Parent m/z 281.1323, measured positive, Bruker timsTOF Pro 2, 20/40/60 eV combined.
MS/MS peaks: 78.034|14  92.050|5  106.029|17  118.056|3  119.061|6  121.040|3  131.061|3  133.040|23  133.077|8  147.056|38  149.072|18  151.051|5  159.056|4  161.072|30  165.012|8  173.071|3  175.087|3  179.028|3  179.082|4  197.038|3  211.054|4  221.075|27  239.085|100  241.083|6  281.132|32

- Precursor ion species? [M+H]+
- Which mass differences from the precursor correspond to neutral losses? C3H6 (propene) to 239.085
- Best-fit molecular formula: C14H20N2O2S
- List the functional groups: ester; aniline nitrogen; thioether; pyridine
- In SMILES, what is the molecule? CC(C)OC(=O)c1cccnc1N1CCCSCC1
- What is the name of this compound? propan-2-yl 2-(1,4-thiazepan-4-yl)pyridine-3-carboxylate
